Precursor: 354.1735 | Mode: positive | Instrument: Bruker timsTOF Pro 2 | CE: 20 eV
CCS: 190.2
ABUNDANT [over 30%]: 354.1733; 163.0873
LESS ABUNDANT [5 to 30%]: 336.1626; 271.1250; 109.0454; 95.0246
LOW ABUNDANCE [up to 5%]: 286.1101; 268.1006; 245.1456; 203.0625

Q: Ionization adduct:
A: [M+H]+
Q: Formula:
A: C19H20FN5O
Q: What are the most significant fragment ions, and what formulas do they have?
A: 336.1626 C19H19FN5+, 203.0625 C11H8FN2O+, 163.0873 C9H11N2O+, 109.0454 C7H6F+, 95.0246 C4H3N2O+
Q: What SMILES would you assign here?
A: O=C(Nc1ccnn1Cc1ccc(F)cc1)c1ccn(C2CCCC2)n1
Q: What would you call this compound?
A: 1-cyclopentyl-N-{1-[(4-fluorophenyl)methyl]-1H-pyrazol-5-yl}-1H-pyrazole-3-carboxamide
